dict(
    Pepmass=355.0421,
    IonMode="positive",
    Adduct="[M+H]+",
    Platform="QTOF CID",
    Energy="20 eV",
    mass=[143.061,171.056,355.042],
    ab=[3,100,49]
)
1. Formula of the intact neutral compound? C17H11ClN4OS
2. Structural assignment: O=C(Nc1nc2ccc(Cl)cc2s1)c1cccc(-n2cccn2)c1
